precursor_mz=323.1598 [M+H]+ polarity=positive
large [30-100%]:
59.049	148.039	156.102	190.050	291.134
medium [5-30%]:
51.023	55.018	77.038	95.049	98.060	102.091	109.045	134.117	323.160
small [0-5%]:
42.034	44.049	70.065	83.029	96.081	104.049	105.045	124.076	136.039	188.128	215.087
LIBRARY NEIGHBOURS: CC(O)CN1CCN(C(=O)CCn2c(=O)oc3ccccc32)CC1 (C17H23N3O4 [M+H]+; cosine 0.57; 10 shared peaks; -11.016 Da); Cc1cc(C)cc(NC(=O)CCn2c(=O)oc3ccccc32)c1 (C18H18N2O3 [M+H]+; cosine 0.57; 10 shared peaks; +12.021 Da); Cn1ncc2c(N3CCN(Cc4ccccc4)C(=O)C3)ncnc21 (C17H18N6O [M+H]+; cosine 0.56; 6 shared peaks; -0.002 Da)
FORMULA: C16H22N2O5
PRECURSOR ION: C16H23N2O5+
FRAGMENTS: 291.134 C15H19N2O4+; 156.102 C8H14NO2+; 148.039 C8H6NO2+
NEUTRAL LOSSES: CH4O (methanol) to 291.134
DIAGNOSTIC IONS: 77.038 = phenyl
GROUPS: amide; methoxy; benzene ring
SMILES: COCCN(CCOC)C(=O)CCn1c(=O)oc2ccccc21
INSTRUMENT: Orbitrap ID-X, MSn scans merged into one pseudo-MS2
COLLISION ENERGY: stepped or merged NCE 15/20/30/40/60
